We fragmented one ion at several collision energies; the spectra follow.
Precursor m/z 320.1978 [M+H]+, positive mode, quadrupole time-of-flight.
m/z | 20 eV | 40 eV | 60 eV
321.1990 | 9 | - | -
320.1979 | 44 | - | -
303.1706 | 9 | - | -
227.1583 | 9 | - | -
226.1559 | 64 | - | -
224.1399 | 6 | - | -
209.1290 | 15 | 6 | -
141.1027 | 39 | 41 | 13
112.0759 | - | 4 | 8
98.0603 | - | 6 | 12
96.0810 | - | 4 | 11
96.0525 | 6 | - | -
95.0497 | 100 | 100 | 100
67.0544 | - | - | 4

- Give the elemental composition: C17H25N3O3
- Give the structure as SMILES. Cc1ccc(CN(C(=O)CN2CCC(C(N)=O)CC2)C2CC2)o1
